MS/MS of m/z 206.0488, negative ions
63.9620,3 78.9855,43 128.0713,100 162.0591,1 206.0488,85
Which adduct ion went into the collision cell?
[M-H]-
Based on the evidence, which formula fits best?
C7H13NO4S
Which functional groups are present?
carboxylic acid, sulfonamide, piperidine
In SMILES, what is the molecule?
CS(=O)(=O)N1CCCCC1C(=O)O
Title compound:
1-(methylsulfonyl)piperidine-2-carboxylic acid
Instrument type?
Orbitrap ID-X
Which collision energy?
NCE 20%
